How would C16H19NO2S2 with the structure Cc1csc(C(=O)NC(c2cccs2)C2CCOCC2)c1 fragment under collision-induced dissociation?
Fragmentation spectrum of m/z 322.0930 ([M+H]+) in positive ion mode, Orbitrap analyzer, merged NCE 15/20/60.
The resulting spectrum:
strong (>30%): 83.049 [C5H7O+] 97.010 [C5H5S+] 135.026 [C8H7S+] 137.042 [C8H9S+] 163.057 [C10H11S+] 181.068 [C10H13OS+]
medium (5-30%): 55.054 [C4H7+] 67.054 [C5H7+] 91.054 125.005 [C6H5OS+] 129.070 142.032 [C6H8NOS+]
